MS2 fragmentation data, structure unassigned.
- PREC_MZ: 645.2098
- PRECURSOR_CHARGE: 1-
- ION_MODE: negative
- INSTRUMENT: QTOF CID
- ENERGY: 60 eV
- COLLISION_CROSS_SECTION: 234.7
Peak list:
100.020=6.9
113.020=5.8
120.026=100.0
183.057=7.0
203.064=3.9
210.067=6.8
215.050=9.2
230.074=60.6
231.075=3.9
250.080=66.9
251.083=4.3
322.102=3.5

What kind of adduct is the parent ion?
[2M-H]-
Theoretical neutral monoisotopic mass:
323.1081
Give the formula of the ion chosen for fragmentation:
C30H29F4N6O6-
Top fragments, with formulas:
250.080 C12H10F2N3O-; 230.074 C12H9FN3O-; 210.067 C12H8N3O-; 120.026 C7H3FN-
Note: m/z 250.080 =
C12H10F2N3O-
Top-ranked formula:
C15H15F2N3O3
RDBE:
9
List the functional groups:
carboxylic acid; amide; benzene ring; pyrazole; aryl fluoride
Resolved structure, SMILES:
Cn1cc(C(=O)N(CCC(=O)O)Cc2cccc(F)c2F)cn1
